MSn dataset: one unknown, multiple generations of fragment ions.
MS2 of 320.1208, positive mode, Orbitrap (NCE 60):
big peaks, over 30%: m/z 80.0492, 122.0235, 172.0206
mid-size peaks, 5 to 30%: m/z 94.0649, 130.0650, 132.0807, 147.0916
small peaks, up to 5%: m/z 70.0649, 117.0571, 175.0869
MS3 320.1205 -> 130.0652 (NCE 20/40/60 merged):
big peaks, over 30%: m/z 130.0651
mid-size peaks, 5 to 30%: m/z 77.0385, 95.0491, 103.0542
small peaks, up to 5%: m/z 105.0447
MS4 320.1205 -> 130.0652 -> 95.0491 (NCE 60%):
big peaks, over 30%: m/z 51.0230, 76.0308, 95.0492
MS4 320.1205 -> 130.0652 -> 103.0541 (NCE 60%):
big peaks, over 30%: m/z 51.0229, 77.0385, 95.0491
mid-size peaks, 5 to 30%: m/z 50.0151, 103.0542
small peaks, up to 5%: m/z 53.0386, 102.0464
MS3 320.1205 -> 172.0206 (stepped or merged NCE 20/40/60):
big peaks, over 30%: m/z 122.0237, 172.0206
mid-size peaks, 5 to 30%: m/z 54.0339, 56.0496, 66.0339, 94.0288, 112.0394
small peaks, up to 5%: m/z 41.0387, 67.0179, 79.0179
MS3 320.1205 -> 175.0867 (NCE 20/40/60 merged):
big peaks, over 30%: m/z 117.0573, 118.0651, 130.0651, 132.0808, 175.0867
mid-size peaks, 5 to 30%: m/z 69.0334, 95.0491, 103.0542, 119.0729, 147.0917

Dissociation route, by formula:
C16H16F2N3O2+ -(C7H8F2N2O2)-> C9H8N+ -(CHN)-> C8H7+
C16H16F2N3O2+ -(C9H12N2)-> C7H4F2NO2+
C16H16F2N3O2+ -(C6H5F2NO)-> C10H11N2O+
{"adduct": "[M+H]+", "formula": "C16H15F2N3O2", "smiles": "O=C(c1ccc(OC(F)F)nc1)N1CCCC1c1ccncc1"}
